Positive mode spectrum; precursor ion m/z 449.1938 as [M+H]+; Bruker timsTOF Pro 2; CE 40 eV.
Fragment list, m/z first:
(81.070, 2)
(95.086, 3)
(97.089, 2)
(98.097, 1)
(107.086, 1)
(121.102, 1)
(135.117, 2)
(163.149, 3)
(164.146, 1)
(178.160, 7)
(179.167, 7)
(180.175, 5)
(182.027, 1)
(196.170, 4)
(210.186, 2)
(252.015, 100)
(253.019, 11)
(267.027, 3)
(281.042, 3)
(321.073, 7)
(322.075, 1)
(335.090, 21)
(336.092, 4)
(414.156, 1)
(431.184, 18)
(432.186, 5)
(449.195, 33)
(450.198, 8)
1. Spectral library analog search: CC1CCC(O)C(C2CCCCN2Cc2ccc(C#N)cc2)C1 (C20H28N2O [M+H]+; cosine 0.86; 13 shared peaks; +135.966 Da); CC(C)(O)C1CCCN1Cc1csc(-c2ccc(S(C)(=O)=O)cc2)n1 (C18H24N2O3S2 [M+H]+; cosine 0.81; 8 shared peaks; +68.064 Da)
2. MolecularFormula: C23H32N2O3S2
3. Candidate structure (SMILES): c1cc(S(C)(=O)=O)ccc1-c1nc(CN2CCCCC2C2CC(C)CCC2O)cs1
